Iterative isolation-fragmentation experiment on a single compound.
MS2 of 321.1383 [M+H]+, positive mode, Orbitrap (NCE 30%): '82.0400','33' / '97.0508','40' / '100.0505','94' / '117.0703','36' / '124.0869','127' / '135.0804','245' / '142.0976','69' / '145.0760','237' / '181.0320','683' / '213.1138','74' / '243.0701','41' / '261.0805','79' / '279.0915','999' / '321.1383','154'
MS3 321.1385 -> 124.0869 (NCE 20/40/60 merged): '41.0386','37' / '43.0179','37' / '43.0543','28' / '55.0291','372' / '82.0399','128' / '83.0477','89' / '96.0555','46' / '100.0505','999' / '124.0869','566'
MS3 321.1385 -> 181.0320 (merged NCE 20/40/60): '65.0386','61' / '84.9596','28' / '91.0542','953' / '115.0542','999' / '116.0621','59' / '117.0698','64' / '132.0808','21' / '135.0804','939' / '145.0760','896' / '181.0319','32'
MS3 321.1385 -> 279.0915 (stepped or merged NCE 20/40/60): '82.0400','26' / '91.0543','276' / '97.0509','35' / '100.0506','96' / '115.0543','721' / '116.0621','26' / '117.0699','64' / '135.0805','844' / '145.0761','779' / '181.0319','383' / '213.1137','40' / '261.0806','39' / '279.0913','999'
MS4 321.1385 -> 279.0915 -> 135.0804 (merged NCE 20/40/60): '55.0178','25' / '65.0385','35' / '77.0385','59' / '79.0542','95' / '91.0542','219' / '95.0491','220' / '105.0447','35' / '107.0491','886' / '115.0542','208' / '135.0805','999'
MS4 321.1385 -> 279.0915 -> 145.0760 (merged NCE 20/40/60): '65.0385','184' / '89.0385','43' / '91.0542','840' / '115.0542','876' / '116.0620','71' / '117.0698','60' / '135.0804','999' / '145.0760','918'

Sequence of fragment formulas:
C15H21N4O2S+ -(C9H11NO2S)-> C6H10N3+
C15H21N4O2S+ -(C6H12N4)-> C9H9O2S+
C15H21N4O2S+ -(C3H6)-> C12H15N4O2S+
{"formula": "C15H20N4O2S", "smiles": "CC(C)n1ncnc1CNS(=O)(=O)c1ccc2c(c1)CCC2"}
